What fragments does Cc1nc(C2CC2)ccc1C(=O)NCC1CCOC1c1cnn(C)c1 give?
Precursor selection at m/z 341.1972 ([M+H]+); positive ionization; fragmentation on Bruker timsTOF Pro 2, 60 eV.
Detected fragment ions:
strong (>30%): 132.081 [C9H10N+] 117.058 [C8H7N+] 160.076 [C10H10NO+]
medium (5-30%): 105.070 131.071 [C9H9N+] 130.066 [C9H8N+] 115.055 [C9H7+] 95.061 [C5H7N2+]
Collision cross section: 185.3
